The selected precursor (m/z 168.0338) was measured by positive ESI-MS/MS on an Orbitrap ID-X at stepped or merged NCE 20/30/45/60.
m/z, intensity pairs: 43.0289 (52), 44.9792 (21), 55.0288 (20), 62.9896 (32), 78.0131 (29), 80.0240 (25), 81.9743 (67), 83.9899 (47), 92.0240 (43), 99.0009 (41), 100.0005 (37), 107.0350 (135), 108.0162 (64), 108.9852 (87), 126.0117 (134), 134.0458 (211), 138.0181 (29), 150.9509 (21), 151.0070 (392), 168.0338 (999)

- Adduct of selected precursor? [M+H]+
- Which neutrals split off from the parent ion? H3N (ammonia) to 151.0070, H2S (hydrogen sulfide) to 134.0458
- What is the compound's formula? C5H5N5S
- Annotation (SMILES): Nc1nc(S)c2[nH]cnc2n1
- Which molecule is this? 6-Thioguanine
- Detected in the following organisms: Paris polyphylla
